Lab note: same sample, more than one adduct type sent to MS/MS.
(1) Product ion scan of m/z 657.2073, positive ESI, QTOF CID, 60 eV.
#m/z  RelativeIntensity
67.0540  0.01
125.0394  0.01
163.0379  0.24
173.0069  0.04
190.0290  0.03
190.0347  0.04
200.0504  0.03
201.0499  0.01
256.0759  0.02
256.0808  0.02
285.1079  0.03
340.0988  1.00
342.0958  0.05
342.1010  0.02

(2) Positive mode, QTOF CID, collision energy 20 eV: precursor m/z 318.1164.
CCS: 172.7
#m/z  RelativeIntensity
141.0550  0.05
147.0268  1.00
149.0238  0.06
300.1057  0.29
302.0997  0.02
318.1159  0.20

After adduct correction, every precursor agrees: 317.1090 from 657.2073 as [2M+Na]+; 317.1091 from 318.1164 as [M+H]+.
- Composition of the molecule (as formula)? C17H19NO3S
- MS2 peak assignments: from the [2M+Na]+ precursor, 340.0988 C17H19NNaO3S+
- Give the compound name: rac-(1R,3S)-3-{[(1-benzothiophen-3-yl)methyl](methyl)carbamoyl}cyclopentane-1-carboxylic acid
- Structure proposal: c12ccccc1c(CN(C)C(=O)C1CCC(C(=O)O)C1)cs2
